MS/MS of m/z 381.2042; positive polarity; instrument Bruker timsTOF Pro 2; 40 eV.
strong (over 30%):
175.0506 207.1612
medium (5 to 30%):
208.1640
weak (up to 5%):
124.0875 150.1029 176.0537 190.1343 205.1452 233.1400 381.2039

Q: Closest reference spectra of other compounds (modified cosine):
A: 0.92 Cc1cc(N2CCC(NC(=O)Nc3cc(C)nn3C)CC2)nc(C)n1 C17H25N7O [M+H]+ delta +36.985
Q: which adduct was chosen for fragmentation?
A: [M+H]+
Q: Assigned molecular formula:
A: C20H24N6O2
Q: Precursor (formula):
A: C20H25N6O2+
Q: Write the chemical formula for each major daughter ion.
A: 233.1400 C12H17N4O+; 207.1612 C11H19N4+; 175.0506 C9H7N2O2+
Q: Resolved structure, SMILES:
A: COc1cccc2c(C(=O)N3CCC(c4nnc5n4CCCC5)CC3)n[nH]c12
